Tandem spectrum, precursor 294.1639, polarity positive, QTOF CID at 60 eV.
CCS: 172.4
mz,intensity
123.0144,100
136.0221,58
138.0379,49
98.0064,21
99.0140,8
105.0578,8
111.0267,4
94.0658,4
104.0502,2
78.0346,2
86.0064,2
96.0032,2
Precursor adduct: [M+H]+. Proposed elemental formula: C15H23N3OS. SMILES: O=C(NC1CCCCCC1)NC(c1nccs1)C1CC1.
